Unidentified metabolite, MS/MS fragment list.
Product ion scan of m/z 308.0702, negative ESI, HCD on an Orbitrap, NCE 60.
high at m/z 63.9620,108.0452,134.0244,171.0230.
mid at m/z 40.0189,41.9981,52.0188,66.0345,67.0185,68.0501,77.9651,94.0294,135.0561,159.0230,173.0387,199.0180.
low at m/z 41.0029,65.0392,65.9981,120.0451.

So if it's [M-H]-, the molecule itself is 308.0702 + 1.0073 = 309.0775 Da.
Of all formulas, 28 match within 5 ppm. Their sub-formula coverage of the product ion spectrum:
C8H16ClN7O2S 0.0 ppm, 100%
C13H15N3O4S -2.8 ppm, 100%
C11H9F2N7O2 -3.6 ppm, 86%
Rather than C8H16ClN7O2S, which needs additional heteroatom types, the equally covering C13H15N3O4S is selected (-2.8 ppm, RDBE 8).
Assigned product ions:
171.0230 C6H7N2O2S-, loss of C7H7NO2
134.0244 C7H4NO2-, loss of C6H10N2O2S
108.0452 C6H6NO-, loss of C7H8N2O3S
68.0501 C4H6N-, loss of C9H8N2O4S
63.9620 O2S-, loss of C13H14N3O2
The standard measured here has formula C13H15N3O4S and structure CC1=NS(=O)(=O)NC(C)=C1CC(=O)Nc1cccc(O)c1.
